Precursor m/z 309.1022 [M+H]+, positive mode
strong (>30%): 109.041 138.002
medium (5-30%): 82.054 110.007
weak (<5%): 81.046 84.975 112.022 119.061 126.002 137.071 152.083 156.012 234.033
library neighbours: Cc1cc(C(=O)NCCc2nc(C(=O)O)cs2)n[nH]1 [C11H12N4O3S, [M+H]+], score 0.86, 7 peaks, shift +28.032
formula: C13H16N4O3S
fragments: 138.002 C6H4NOS+; 110.007 C5H4NS+; 109.041 C5H5N2O+
rdbe: 8
smiles: CCn1nc(C)cc1C(=O)NCCc1nc(C(=O)O)cs1
instrument: Bruker timsTOF Pro 2
collision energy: 60 eV
ccs: 169.3
